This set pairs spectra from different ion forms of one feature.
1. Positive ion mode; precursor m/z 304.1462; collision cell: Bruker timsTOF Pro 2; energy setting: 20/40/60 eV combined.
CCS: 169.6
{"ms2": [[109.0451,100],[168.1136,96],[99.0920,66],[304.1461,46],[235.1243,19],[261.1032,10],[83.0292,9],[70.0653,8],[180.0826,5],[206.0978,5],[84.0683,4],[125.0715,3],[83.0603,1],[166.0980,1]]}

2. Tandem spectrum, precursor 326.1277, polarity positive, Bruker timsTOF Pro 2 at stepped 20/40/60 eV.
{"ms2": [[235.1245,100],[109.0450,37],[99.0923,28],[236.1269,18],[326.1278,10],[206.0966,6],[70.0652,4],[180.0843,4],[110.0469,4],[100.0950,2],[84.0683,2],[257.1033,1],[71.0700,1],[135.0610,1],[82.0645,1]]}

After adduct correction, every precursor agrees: 303.1389 from 304.1462 as [M+H]+; 303.1385 from 326.1277 as [M+Na]+.
1. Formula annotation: C16H18FN3O2
2. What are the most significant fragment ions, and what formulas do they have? from the [M+Na]+ precursor, 235.1245 C13H16FN2O+, 109.0450 C7H6F+, 99.0923 C5H11N2+, 70.0652 C4H8N+
3. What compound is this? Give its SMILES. C1CN(C(=O)Cc2ccccc2F)CCN1Cc1ccon1
